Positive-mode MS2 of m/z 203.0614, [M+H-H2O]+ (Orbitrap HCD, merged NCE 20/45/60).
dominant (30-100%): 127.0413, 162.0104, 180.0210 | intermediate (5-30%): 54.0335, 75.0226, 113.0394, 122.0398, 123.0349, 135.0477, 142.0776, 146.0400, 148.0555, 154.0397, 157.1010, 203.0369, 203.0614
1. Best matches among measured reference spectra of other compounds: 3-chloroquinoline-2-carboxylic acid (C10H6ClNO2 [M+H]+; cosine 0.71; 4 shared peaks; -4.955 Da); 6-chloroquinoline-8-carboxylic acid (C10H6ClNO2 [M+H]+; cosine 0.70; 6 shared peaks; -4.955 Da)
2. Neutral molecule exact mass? 220.0648
3. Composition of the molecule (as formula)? C11H9FN2O2
4. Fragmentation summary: 146.0400 C9H5FN+, 75.0226 C6H3+
5. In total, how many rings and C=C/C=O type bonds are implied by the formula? 8
6. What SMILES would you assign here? Cc1cn(-c2ccc(F)cc2)nc1C(=O)O
7. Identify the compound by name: 1-(4-fluorophenyl)-4-methyl-1H-pyrazole-3-carboxylic acid
